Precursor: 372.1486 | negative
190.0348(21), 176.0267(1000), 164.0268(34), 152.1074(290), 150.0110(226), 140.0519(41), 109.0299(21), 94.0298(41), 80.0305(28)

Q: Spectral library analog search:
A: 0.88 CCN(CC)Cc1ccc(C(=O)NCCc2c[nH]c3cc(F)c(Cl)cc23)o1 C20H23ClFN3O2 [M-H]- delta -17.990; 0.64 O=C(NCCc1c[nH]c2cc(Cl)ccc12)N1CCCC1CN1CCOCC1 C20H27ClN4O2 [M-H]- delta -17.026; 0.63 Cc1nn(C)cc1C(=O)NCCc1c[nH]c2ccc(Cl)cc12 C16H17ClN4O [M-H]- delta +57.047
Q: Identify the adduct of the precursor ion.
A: [M-H]-
Q: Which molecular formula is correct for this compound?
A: C20H24ClN3O2
Q: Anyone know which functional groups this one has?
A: amide, tertiary amine, benzene ring, indole, furan, aryl chloride
Q: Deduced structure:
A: CCN(CC)Cc1ccc(C(=O)NCCc2c[nH]c3c(Cl)cccc23)o1
Q: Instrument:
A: Bruker timsTOF Pro 2
Q: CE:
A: 60 eV
Q: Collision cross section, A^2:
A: 185.4
